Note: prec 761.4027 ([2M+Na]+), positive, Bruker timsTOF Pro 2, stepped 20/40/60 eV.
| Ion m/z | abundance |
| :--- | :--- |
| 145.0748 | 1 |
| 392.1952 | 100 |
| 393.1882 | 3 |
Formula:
C21H27N3O3
Structure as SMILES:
Cc1cccnc1CNC(=O)C(CC(C)C)N1C(=O)C2CC=CCC2C1=O
